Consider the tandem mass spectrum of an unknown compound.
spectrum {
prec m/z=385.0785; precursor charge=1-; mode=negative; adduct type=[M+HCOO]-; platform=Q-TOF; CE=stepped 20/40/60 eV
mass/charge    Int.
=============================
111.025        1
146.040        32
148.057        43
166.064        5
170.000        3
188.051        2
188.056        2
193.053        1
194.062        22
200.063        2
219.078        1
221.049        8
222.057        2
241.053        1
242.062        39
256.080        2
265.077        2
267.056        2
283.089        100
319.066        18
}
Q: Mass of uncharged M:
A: 340.0790
Q: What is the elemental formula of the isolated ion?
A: C17H16ClF2N2O4-
Q: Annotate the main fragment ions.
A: 283.089 C16H12FN2O2-, 148.057 C9H7FN-, 146.040 C9H5FN-
Q: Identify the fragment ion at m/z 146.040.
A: C9H5FN-
Q: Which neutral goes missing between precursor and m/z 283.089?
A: CH4ClFO2
Q: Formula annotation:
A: C16H15ClF2N2O2
Q: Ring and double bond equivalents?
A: 9
Q: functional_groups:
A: amide, benzene ring, aryl fluoride, aryl chloride
Q: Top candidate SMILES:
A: Cc1noc(Cl)c1CCC(=O)NC1CC1c1c(F)cccc1F
Q: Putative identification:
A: 3-(5-chloro-3-methyl-1,2-oxazol-4-yl)-N-[(1R,2S)-2-(2,6-difluorophenyl)cyclopropyl]propanamide
